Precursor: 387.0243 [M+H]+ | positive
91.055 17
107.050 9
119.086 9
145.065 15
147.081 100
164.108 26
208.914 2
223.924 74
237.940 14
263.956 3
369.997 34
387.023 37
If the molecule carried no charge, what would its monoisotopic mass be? 386.0162. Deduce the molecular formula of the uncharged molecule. C15H15ClN2O4S2. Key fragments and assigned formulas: 369.997 C15H13ClNO4S2+, 223.924 C5H3ClNO3S2+, 147.081 C10H11O+. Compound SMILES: NS(=O)(=O)c1sc(Cl)cc1C(=O)N1CC(COc2ccccc2)C1. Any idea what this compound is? 5-chloro-3-[3-(phenoxymethyl)azetidine-1-carbonyl]thiophene-2-sulfonamide. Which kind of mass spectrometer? Bruker timsTOF Pro 2. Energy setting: 20 eV. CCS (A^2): 182.7.
